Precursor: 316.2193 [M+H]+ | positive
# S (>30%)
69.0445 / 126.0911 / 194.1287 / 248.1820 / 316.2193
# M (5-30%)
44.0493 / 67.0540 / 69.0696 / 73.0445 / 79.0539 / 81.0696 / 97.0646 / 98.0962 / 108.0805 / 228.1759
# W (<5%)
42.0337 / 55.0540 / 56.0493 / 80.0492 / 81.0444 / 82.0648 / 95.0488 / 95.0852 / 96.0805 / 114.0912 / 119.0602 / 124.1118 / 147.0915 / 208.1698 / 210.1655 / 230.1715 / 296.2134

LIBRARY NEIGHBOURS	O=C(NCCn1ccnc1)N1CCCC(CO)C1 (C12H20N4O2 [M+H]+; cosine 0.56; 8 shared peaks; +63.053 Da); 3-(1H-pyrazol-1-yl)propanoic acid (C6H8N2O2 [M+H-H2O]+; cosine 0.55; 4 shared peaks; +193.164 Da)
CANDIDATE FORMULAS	C16H27F2N3O (-0.6 ppm), C18H31ClFN (-2.8 ppm), C19H26FN3 (+3.0 ppm), C13H28F3N3O2 (-4.2 ppm), C9H24F3N9 (+4.3 ppm); 6 CHNOPSFCl formulas within 5 ppm
FORMULA	C16H27F2N3O
FRAGMENTS	248.1820 C13H24F2NO+, 194.1287 C10H16N3O+, 126.0911 C7H12NO+, 79.0539 C6H7+, 69.0445 C3H5N2+
GROUPS	alcohol; secondary amine; imidazole
SMILES	CCC(F)(F)C(C)(C)CNC1CC(Cn2ccnc2)CC1O
INSTRUMENT	Orbitrap ID-X
COLLISION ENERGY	stepped or merged NCE 20/30/60
